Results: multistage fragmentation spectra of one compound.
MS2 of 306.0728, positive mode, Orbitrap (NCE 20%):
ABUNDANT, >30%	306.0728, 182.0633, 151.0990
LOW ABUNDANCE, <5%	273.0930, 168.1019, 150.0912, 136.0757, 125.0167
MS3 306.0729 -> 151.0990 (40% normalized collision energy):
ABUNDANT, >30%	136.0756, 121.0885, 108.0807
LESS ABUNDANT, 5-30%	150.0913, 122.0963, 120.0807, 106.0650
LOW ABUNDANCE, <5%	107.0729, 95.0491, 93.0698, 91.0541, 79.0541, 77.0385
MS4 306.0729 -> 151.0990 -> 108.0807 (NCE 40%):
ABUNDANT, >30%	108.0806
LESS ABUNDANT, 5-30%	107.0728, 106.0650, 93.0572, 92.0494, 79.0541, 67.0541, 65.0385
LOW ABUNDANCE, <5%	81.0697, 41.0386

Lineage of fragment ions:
C14H16N3OS2+ -(C5H3N2S2)-> C9H13NO+ -(C2H3O)-> C7H10N+
{"adduct": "[M+H]+", "formula": "C14H15N3OS2", "smiles": "COc1c(C)cnc(CSc2nc3sccc3[nH]2)c1C"}
